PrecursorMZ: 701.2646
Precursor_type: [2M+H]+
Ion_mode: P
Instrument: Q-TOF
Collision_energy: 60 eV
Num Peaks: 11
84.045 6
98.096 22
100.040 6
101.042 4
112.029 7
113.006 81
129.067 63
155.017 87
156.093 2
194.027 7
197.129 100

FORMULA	C17H22N2O4S
SMILES	O=C(O)CC(NC(=O)C1CC(=O)N(C2CCCC2)C1)c1cccs1
